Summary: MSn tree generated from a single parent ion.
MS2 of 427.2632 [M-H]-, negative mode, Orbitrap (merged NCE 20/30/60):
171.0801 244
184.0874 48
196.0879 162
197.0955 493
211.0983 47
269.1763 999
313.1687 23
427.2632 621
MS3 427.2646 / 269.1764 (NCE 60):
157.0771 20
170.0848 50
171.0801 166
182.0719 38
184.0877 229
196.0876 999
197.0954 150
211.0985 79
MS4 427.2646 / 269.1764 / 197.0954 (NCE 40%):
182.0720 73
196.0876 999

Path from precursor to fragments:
C23H35N6S-, minus C7H14N2S gives C16H21N4-, minus C4H10N gives C12H11N3-
Chemical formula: C23H36N6S. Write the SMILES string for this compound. CCN(CC)CCNC(=S)Nc1ccc2nc(N3CCN(CC)CC3)cc(C)c2c1. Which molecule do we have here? D-I03.
